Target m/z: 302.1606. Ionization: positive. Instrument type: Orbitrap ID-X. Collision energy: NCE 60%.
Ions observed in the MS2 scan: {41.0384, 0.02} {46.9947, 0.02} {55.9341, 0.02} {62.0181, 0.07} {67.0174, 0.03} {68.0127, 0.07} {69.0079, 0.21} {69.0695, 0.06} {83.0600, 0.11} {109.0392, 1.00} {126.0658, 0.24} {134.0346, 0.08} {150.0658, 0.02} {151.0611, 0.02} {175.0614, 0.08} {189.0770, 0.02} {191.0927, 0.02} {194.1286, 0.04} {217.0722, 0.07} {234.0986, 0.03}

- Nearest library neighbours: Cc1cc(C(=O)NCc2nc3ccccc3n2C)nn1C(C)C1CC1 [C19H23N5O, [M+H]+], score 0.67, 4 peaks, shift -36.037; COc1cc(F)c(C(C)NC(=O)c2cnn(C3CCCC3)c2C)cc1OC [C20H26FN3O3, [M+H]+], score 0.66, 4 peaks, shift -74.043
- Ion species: [M+H]+
- Give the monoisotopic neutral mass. 301.1539
- Which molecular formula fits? C15H19N5O2
- Proposed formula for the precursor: C15H20N5O2+
- how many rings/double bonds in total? 9
- Inferred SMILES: Cc1cc(=O)nc(-n2ncc(C(=O)NC3CCCC3)c2C)[nH]1
